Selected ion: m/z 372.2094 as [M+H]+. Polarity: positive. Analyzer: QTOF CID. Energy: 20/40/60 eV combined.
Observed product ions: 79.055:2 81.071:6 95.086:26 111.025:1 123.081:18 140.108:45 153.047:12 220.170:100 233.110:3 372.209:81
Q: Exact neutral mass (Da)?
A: 371.2009
Q: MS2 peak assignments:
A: 153.047 C7H6FN2O+; 140.108 C8H14NO+; 95.086 C7H11+; 81.071 C6H9+
Q: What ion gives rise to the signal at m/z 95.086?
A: C7H11+
Q: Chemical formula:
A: C21H26FN3O2
Q: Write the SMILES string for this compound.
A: O=C(NC1CCC(Nc2nc3cc(F)ccc3o2)CC1)C12CCC(CC1)C2
